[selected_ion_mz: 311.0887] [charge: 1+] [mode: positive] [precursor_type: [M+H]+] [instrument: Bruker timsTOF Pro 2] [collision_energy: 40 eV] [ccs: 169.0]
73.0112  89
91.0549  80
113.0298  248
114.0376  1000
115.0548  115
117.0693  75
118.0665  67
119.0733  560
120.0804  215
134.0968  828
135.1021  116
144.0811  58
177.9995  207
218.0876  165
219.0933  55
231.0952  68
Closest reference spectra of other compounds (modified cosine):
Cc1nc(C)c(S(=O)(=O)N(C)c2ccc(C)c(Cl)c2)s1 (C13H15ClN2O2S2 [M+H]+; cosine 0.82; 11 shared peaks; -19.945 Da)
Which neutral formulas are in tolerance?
C14H18N2O2S2 (+1.5 ppm), C9H19ClF3N2O2P (-3.4 ppm), C10H18ClF3O5 (+6.2 ppm), C15H19O3PS (+7.0 ppm), C8H18ClF3N4OS (-8.9 ppm); 65 CHNOPSFCl formulas within 10 ppm
Which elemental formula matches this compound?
C14H18N2O2S2
For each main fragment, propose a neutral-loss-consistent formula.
177.9995 C5H8NO2S2+; 134.0968 C9H12N+; 119.0733 C8H9N+; 114.0376 C5H8NS+; 113.0298 C5H7NS+
Are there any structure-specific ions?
91.0549 = benzyl/tropylium
Translate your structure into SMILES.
CCc1cccc(C)c1NS(=O)(=O)c1sc(C)nc1C
